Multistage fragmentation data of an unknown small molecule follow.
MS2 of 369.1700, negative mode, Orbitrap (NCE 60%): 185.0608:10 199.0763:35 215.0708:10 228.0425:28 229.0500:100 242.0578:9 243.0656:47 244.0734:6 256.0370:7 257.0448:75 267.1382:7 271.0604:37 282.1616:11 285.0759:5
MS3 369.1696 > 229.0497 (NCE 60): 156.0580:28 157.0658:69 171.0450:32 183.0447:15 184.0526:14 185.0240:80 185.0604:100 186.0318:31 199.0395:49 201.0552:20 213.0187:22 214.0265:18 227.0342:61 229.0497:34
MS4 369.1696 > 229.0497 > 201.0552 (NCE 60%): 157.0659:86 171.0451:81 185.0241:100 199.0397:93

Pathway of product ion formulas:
C22H25O5- -(C9H16O)-> C13H9O4- -(CO)-> C12H9O3-
Which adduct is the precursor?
[M-H]-
What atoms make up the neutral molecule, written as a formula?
C22H26O5
Structure, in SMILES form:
COC1=C(C)C(=O)c2c(cc(O)c3c2OC(C)C3(C)CCC=C(C)C)C1=O
Name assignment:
Furaquinocin C
